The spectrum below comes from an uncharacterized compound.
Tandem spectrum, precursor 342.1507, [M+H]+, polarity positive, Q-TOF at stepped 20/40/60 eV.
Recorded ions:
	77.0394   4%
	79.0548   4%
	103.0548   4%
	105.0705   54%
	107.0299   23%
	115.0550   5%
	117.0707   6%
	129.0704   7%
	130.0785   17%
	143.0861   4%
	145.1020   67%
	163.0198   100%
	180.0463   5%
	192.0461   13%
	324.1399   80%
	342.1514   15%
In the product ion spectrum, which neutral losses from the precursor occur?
H2O (water) to 324.1399
Which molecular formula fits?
C20H20FNO3
What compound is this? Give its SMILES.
Cc1ccc(CC(CO)CNC(=O)c2cc3cccc(F)c3o2)cc1
